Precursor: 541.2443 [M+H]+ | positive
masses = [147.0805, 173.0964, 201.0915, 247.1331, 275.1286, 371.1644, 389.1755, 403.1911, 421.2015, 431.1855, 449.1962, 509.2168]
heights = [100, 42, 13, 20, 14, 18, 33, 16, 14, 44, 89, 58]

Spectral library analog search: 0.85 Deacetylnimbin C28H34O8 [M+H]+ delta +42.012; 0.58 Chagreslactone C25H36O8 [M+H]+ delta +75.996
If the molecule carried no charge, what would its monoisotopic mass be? 540.2359
Possible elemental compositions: C27H37FO10 (-0.1 ppm), C28H36ClF3N2O3 (+0.7 ppm), C30H36O9 (+2.0 ppm), C22H41Cl2F3N2O5 (+4.7 ppm); 202 CHNOPSFCl formulas within 5 ppm
Formula: C30H36O9
Equivalents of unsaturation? 13
What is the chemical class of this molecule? Lipids and lipid-like molecules > Prenol lipids > Triterpenoids
From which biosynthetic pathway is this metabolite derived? Terpenoids; Triterpenoids
Any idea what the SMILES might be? COC(=O)CC1C2(C)C3=C(C)C(c4ccoc4)CC3OC2C(OC(C)=O)C2C(C)(C(=O)OC)C=CC(=O)C21C
What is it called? Nimbin
Which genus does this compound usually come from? Azadirachta
MS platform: Orbitrap ID-X
Energy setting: NCE 20%
